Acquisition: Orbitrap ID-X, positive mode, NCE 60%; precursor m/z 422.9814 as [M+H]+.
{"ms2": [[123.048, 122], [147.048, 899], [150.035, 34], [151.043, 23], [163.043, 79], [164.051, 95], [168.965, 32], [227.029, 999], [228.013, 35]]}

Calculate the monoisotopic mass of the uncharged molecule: 421.9736. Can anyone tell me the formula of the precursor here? C17H13BrFN2O3S+. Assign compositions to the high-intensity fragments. 227.029 C9H8FN2O2S+, 168.965 C7H6Br+. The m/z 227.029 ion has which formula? C9H8FN2O2S+. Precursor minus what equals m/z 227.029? C8H5BrO. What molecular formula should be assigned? C17H12BrFN2O3S. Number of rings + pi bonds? 12. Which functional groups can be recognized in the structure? amide; sulfonamide; benzene ring; pyridine; aryl fluoride; aryl bromide. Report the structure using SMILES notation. c1cc(CC(=O)NS(=O)(=O)c2ccc(F)c3ncccc23)ccc1Br.
